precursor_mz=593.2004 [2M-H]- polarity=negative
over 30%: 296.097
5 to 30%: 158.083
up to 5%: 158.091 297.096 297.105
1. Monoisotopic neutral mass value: 297.1035
2. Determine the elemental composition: C14H19NO4S
3. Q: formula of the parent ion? C28H37N2O8S2-
4. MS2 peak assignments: 296.097 C14H18NO4S-, 158.083 C7H12NO3-
5. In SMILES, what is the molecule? Cc1ccc(CC(=O)N(CC(=O)O)C2CCOCC2)s1
6. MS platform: Bruker timsTOF Pro 2
7. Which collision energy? 20 eV
8. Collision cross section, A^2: 240.9
